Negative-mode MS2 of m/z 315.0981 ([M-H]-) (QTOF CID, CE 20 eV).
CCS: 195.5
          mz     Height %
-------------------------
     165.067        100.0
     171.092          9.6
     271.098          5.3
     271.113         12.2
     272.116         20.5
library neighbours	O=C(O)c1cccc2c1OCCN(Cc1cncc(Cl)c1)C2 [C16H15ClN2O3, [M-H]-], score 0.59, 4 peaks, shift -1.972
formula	C16H16N2O5
smiles	n1c(C)oc(C)c1C(=O)N1CCOc2ccccc2C1C(=O)O
